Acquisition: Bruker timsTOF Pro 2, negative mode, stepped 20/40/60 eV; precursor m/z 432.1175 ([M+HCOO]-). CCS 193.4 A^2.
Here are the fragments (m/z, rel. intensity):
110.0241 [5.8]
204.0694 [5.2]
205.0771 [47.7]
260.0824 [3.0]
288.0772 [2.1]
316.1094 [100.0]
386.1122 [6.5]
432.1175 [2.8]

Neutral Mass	387.1195
Precursor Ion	C21H17F3N3O4-
Fragments	386.1122 C20H15F3N3O2-; 316.1094 C19H14N3O2-; 205.0771 C14H9N2-; 110.0241 C5H4NO2-
Neutral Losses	CH2O2 (formic acid from the adduct) to 386.1122
Formula	C20H16F3N3O2
Rdbe	13
Groups	amide, alcohol, benzene ring, pyridine, pyrrolidine, trifluoromethyl
Smiles	n1c(-c2ccncc2)cc(C(=O)N2CCC(O)(C(F)(F)F)C2)c2ccccc12
